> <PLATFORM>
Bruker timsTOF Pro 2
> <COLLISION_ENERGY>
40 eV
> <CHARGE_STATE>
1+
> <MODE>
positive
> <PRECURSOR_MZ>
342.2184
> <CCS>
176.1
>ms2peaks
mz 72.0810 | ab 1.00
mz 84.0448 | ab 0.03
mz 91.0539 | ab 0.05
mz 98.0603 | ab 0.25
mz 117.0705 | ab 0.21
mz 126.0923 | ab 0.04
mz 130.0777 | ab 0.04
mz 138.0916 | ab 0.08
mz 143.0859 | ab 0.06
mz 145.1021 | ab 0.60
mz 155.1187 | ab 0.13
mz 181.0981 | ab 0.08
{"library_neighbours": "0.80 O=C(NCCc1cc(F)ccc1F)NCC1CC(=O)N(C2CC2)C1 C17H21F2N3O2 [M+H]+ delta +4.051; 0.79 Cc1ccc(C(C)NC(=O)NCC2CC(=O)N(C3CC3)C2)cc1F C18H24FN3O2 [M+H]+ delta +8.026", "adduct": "[M+H]+", "candidate_formulas": "C20H27N3O2 (+2.3 ppm), C19H32ClNO2 (-3.0 ppm), C17H31ClF3N (+4.1 ppm); 29 CHNOPSFCl formulas within 10 ppm", "formula": "C20H27N3O2", "fragments": "155.1187 C8H15N2O+; 145.1021 C11H13+; 117.0705 C9H9+; 98.0603 C5H8NO+; 72.0810 C4H10N+", "diagnostic_ions": "91.0539 = benzyl/tropylium", "groups": "lactam; urea; benzene ring", "smiles": "O=C(NCCC1Cc2ccccc2C1)NCC1CC(=O)N(C2CC2)C1", "name": "1-[(1-cyclopropyl-5-oxopyrrolidin-3-yl)methyl]-3-[2-(2,3-dihydro-1H-inden-2-yl)ethyl]urea"}
